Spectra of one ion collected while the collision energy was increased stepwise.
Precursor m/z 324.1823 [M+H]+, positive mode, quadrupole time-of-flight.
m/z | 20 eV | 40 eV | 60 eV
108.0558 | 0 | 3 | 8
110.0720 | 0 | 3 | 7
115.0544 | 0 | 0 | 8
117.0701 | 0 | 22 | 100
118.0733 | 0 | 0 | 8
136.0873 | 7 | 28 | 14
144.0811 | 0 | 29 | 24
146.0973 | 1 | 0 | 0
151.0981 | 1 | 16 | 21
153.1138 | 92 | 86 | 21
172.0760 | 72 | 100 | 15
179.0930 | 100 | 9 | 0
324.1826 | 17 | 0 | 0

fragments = 179.0930 C8H11N4O+, 172.0760 C11H10NO+, 153.1138 C7H13N4+, 151.0981 C7H11N4+, 144.0811 C10H10N+, 136.0873 C7H10N3+
formula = C18H21N5O
smiles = Cc1ccc2[nH]c(C(=O)N3CCC(c4nnc[nH]4)CC3)cc2c1C
name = 4,5-dimethyl-2-[4-(4H-1,2,4-triazol-3-yl)piperidine-1-carbonyl]-1H-indole
